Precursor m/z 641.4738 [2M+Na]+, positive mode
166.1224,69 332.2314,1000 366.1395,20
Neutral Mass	309.2416
Formula	C17H31N3O2
Fragments	332.2314 C17H31N3NaO2+; 166.1224 C10H16NO+
Smiles	C1CN(CC=C)CCC1NC(=O)N(C)CC1CCCCC1O
Instrument	Bruker timsTOF Pro 2
Collision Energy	stepped 20/40/60 eV
Ccs	266.7
